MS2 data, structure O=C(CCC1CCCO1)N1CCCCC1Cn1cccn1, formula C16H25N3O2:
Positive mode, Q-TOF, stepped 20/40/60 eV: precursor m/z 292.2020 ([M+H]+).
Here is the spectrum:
79.055 2
81.071 4
85.029 4
98.097 14
127.076 8
150.092 3
152.108 3
166.134 6
224.165 100
292.203 7
Collision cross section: 165.8
